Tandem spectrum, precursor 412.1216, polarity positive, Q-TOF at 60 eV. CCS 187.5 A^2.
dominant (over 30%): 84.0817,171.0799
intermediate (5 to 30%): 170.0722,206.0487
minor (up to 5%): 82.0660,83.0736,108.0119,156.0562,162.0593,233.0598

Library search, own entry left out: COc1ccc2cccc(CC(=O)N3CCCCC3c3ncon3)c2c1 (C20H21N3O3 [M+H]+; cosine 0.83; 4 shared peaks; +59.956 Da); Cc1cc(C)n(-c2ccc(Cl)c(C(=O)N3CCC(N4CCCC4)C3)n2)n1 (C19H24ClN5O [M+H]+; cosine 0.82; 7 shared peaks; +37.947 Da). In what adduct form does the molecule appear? [M+H]+. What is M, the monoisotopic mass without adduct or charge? 411.1132. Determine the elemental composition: C17H22ClN5O3S. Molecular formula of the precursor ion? C17H23ClN5O3S+. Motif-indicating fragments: 84.0817 = tetrahydropyridinium (piperidine type). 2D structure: Cc1cc(C)n(-c2ccc(Cl)c(C(=O)NC3CCCN(S(C)(=O)=O)C3)n2)n1.
